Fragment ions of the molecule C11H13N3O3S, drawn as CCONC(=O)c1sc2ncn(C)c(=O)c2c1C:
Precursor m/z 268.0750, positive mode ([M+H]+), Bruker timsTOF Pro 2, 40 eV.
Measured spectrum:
major (30-100%):
110.0064; 125.0172; 153.0122; 165.0124 [C7H5N2OS+]; 178.0201 [C8H6N2OS+]; 207.0227 [C9H7N2O2S+]
moderate (5-30%):
66.0343; 82.9952; 98.0059; 108.9985; 126.0011; 138.0009; 167.0275 [C7H7N2OS+]; 179.0264 [C8H7N2OS+]; 181.0070; 194.0377 [C8H8N3OS+]
Ion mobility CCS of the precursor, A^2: 156.6
